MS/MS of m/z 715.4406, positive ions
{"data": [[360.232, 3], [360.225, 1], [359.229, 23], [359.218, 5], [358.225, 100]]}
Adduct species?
[2M+H]+
State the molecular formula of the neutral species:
C19H27N5O2
MS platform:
Bruker timsTOF Pro 2
CE:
20 eV
Collision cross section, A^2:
269.2
